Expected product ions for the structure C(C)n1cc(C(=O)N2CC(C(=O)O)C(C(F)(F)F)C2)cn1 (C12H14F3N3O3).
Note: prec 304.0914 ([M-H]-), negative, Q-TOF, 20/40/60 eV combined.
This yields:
{64.007   7; 92.026   23; 93.047   44; 109.027   8; 120.057   89; 138.067   11; 140.063   24; 144.057   6; 150.068   29; 185.060   36; 200.083   25; 220.089   15; 240.095   7; 244.074   7; 284.085   16; 304.093   100}
Ion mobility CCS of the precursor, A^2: 163.7
